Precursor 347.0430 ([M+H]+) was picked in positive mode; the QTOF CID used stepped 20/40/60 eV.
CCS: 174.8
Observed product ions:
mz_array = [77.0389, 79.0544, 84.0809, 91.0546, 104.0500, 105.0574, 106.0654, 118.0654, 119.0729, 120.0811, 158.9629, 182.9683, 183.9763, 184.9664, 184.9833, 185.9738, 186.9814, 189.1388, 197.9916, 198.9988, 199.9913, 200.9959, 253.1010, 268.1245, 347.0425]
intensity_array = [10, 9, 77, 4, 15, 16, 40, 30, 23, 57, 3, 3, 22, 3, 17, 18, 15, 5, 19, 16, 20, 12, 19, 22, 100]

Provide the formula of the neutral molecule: C13H19BrN2O2S. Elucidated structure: CN(C)c1ccc(Br)c(S(=O)(=O)N2CCCCC2)c1.
